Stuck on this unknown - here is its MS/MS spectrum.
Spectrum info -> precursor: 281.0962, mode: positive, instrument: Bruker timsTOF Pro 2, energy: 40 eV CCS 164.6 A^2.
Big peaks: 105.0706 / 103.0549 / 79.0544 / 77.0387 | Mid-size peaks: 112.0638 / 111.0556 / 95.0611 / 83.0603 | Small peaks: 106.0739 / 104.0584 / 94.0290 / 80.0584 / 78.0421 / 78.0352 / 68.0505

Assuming [M+H]+, what neutral mass results? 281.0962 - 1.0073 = 280.0889 Da.
Mass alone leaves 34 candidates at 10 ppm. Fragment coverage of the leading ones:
C10H17FN2O4S -1.4 ppm, 99%
C8H11F3N6O2 -2.3 ppm, 99%
C13H16N2O3S +2.7 ppm, 99%
C10H14F2N2O5 +6.6 ppm, 99%
The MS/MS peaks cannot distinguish C13H16N2O3S from C8H11F3N6O2. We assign C13H16N2O3S (+2.7 ppm error, RDBE 7).
Consistent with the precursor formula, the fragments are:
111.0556 C5H7N2O+, loss of C8H10O2S
105.0706 C8H9+, loss of C5H8N2O3S
103.0549 C8H7+, loss of C5H10N2O3S
79.0544 C6H7+, loss of C7H10N2O3S
77.0387 C6H5+, loss of C7H12N2O3S; phenyl
Compound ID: 2-ethyl-N-[2-(1,2-oxazol-4-yl)ethyl]benzene-1-sulfonamide; molecular formula C13H16N2O3S; SMILES CCc1ccccc1S(=O)(=O)NCCc1cnoc1
